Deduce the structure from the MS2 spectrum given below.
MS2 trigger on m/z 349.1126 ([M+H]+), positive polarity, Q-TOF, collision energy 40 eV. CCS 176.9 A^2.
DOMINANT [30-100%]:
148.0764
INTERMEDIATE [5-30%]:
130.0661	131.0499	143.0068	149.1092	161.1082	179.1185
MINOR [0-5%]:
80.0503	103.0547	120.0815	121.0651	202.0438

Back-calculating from [M+H]+, 349.1126 - 1.0073 yields a neutral mass of 348.1053 Da.
Formula: C18H18ClFN2O2, +3.6 ppm, RDBE 10 (one of 98 candidates at 10 ppm).
Observed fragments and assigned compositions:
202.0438 C9H10ClFNO+, loss of C9H9NO
179.1185 C10H15N2O+, loss of C8H4ClFO
143.0068 C7H5ClF+, loss of C11H14N2O2
121.0651 C8H9O+, loss of C10H10ClFN2O
Candidate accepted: CN(C(=O)Cc1c(F)cccc1Cl)C1CCOC1c1cccnc1, C18H18ClFN2O2.
Can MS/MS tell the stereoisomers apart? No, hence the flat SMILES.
